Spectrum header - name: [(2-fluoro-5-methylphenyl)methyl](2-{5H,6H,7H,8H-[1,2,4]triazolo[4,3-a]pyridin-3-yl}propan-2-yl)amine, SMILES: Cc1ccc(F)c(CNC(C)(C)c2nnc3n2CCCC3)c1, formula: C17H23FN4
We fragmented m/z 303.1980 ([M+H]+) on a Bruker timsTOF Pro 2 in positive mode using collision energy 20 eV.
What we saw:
(123.061 : 9)
(124.088 : 47)
(180.119 : 100)
CCS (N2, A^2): 167.9
